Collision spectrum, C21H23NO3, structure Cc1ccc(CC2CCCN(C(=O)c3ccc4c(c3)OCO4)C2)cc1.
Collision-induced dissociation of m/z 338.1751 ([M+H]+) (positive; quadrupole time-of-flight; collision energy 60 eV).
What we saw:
m/z 65.039 intensiteit 13 C5H5+
m/z 77.039 intensiteit 12 C6H5+
m/z 79.054 intensiteit 13 C6H7+
m/z 91.055 intensiteit 10 C7H7+
m/z 103.055 intensiteit 8 C8H7+
m/z 105.071 intensiteit 61 C8H9+
m/z 115.055 intensiteit 4 C9H7+
m/z 116.062 intensiteit 5 C9H8+
m/z 119.086 intensiteit 3 C9H11+
m/z 121.029 intensiteit 98 C7H5O2+
m/z 129.071 intensiteit 3 C10H9+
m/z 131.086 intensiteit 13 C10H11+
m/z 149.024 intensiteit 100 C8H5O3+
Ion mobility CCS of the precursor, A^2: 174.6
